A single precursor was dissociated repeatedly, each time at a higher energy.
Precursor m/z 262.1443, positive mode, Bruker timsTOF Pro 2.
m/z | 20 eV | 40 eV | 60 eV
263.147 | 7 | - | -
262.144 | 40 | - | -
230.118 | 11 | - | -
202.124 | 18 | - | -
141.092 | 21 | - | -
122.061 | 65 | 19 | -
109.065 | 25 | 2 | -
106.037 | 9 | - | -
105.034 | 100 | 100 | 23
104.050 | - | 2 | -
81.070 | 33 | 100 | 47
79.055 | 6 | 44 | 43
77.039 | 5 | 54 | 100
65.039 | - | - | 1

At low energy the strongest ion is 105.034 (C7H5O+), but at high energy 77.039 (C6H5+) outgrows it.
Ion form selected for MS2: [M+H]+. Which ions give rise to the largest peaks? 230.118 C14H16NO2+; 202.124 C13H16NO+; 141.092 C8H13O2+; 122.061 C7H8NO+; 109.065 C7H9O+; 105.034 C7H5O+; 81.070 C6H9+; 79.055 C6H7+. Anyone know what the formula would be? C15H19NO3. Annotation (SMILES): COC(=O)C1CCC(NC(=O)c2ccccc2)CC1.
